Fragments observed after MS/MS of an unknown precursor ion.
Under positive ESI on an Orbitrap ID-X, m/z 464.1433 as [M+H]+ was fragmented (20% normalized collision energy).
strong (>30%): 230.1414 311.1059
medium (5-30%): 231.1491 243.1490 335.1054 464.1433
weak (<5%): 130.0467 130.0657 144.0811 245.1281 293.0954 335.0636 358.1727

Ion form [M+H]+; neutral M computed as 464.1433 - 1.0073 = 463.1360.
149 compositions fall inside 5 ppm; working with C22H23F2N3O4S (-3.7 ppm; RDBE 12).
Interpretation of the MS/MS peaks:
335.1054 C16H19N2O4S+, loss of C6H5F2N
293.0954 C14H17N2O3S+, loss of C8H7F2NO
231.1491 C14H19N2O+, loss of C8H5F2NO3S
230.1414 C14H18N2O+, loss of C8H6F2NO3S
Substructure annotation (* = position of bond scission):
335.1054 *C(=O)CS(=O)(=O)c1cn(CC(=O)N(CC)CC)c2ccccc12
293.0954 *S(=O)(=O)c1cn(CC(=O)N(CC)CC)c2ccccc12
231.1491 *c1cn(CC(=O)N(CC)CC)c2ccccc12
230.1414 *c1cn(CC(=O)N(CC)CC)c2ccccc12
Final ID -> CCN(CC)C(=O)Cn1cc(S(=O)(=O)CC(=O)Nc2ccc(F)cc2F)c2ccccc21 | C22H23F2N3O4S
